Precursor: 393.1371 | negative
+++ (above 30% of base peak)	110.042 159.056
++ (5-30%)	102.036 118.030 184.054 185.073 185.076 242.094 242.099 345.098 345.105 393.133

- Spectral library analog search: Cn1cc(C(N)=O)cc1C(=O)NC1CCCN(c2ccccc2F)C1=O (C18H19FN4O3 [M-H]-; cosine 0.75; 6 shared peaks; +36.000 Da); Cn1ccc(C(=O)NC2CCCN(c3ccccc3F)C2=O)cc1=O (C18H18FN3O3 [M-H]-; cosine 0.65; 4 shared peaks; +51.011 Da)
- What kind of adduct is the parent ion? [M-H]-
- Candidate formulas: C21H19FN4O3 (+0.7 ppm), C19H24FN2O4P (-3.5 ppm), C15H21F3N4O5 (-5.1 ppm), C16H31Cl2F2O2P (+9.4 ppm), C11H29ClFN6O2PS (-9.9 ppm); 143 CHNOPSFCl formulas within 10 ppm
- Determine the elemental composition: C21H19FN4O3
- Formula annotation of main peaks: 345.098 C19H13N4O3-, 242.094 C13H12N3O2-, 159.056 C9H7N2O-, 118.030 C7H4NO-, 110.042 C6H5FN-
- Structure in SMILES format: Cc1nnc(-c2cccc(C(=O)NC3CCCN(c4ccccc4F)C3=O)c2)o1
- Instrument: Bruker timsTOF Pro 2
- Energy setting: 40 eV
- Collision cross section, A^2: 200.4
